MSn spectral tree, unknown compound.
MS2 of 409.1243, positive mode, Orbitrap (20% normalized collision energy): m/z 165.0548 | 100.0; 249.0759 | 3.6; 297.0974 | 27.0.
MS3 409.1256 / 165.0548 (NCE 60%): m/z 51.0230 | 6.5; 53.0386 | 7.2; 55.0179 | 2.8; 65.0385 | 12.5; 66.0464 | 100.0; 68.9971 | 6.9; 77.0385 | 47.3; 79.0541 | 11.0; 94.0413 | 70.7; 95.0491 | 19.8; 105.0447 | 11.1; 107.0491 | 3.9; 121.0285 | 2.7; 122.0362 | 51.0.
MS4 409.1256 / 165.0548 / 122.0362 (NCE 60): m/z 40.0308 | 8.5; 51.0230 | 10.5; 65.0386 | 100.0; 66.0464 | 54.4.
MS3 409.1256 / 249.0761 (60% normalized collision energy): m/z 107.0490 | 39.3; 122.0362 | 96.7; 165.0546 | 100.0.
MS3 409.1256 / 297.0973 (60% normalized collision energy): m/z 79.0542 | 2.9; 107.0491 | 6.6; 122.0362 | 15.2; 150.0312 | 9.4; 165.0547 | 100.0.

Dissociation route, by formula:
C18H21N2O9+, minus C9H12N2O6 gives C9H9O3+, minus C2H3O gives C7H6O2+
C18H21N2O9+, minus C5H8N2O4 gives C13H13O5+
C18H21N2O9+, minus C4H4N2O2 gives C14H17O7+
adduct	[M+H]+
formula	C18H20N2O9
class	Nucleosides, nucleotides, and analogues > Pyrimidine nucleosides
smiles	COc1cc(O)cc(C)c1C(=O)OC1C(O)C(CO)OC1n1ccc(=O)[nH]c1=O
name	Kipukasin H
reported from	Aspergillus versicolor
